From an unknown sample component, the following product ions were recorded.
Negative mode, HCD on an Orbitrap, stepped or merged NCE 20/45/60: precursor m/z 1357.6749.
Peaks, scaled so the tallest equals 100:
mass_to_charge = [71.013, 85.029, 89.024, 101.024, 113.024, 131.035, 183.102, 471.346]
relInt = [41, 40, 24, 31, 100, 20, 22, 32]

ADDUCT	[M-H]-
FORMULA	C67H106O28
GROUPS	carboxylic acid; ester; alcohol; glycoside
SMILES	C=CC(C)(O)CCC=C(C)C(=O)OC1CC2(C(=O)O)CCC3(C)C(=CCC4C5(C)CCC(OC6OC(COC7OCC(O)C(O)C7O)C(O)C(OC7OCC(O)C(O)C7O)C6OC6OC(CO)C(O)C(O)C6OC6OCC(O)C(O)C6O)C(C)(C)C5CCC43C)C2CC1(C)C
